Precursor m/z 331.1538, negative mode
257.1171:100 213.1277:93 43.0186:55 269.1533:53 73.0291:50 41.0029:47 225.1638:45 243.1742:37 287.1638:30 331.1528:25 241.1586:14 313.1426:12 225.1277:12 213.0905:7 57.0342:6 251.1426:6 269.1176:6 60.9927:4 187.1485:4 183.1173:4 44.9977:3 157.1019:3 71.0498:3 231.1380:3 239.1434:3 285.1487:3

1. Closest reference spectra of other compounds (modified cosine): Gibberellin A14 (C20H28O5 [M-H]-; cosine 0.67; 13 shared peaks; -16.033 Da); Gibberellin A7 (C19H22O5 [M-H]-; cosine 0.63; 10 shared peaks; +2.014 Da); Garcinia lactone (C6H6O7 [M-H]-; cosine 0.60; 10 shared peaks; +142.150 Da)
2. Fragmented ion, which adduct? [M-H]-
3. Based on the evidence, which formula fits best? C19H24O5
4. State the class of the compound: Diterpenoids
5. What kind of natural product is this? Terpenoids > Diterpenoids > Gibberellins
6. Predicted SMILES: C=C1CC23CC1CCC2C12CCC(O)C(C)(C(=O)O1)C2C3C(=O)O
7. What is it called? Gibberellin A4
8. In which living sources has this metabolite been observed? Pisum sativum, Pinus sylvestris, Pinus attenuata, Gibberella fujikuroi, among others
9. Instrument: Orbitrap ID-X
10. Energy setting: 45% (normalized)
